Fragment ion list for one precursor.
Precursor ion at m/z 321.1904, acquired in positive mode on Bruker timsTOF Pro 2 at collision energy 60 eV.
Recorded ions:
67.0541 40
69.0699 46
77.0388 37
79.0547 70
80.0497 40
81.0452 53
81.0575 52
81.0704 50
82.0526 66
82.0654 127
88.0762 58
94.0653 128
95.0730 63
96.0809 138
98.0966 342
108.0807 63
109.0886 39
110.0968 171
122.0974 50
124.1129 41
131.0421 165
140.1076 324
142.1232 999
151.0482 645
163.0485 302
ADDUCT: [M+H]+
FORMULA: C14H23F3N4O
SMILES: OCCN1CCC(CNCc2nccn2CC(F)(F)F)CC1
